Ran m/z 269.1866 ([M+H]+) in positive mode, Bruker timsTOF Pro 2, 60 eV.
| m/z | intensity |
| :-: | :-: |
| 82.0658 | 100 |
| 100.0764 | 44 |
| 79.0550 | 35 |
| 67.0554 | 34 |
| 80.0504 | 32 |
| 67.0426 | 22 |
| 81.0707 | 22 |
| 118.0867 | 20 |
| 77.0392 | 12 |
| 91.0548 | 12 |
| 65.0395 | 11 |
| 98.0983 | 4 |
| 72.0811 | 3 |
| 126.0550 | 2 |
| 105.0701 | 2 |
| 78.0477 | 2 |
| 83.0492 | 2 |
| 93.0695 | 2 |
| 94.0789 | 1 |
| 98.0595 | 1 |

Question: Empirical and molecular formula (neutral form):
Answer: C14H24N2O3
Question: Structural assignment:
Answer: O=C(NC(C1CCC1)C1CC1)N1CC(O)CC1CO
